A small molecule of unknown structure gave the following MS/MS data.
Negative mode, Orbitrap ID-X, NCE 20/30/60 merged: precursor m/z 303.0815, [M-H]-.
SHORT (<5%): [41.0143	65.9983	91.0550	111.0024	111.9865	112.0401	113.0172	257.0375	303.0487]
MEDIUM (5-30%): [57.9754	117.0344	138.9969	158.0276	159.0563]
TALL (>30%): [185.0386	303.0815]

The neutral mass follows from [M-H]- as 303.0815 + 1.0073 = 304.0888 Da.
31 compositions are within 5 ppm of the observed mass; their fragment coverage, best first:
C10H17ClN6OS +4.8 ppm, 100%
C12H17FN2O4S -1.7 ppm, 99%
C15H16N2O3S +2.0 ppm, 99%
C10H11F3N6O2 -2.6 ppm, 74%
C13H10F2N6O +1.2 ppm, 72%
Tie-break: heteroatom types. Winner C15H16N2O3S (+2.0 ppm, RDBE 9); runner-up C10H17ClN6OS needs more element kinds.
Annotated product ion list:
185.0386 C7H9N2O2S-, loss of C8H6O
158.0276 C6H8NO2S-, loss of C9H7NO
138.9969 C5H3N2OS-, loss of C10H12O2
117.0344 C8H5O-, loss of C7H10N2O2S
111.0024 C4H3N2S-, loss of C11H12O3
91.0550 C7H7-, loss of C8H8N2O3S
Q: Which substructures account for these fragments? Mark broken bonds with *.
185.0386 *Nc1nc(CC(=O)OCC)cs1
158.0276 *COC(=O)Cc1csc(*)n1
117.0344 *C(=O)Cc1ccccc1
111.0024 *Cc1csc(N*)n1
Note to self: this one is CCOC(=O)Cc1csc(NC(=O)Cc2ccccc2)n1, C15H16N2O3S.
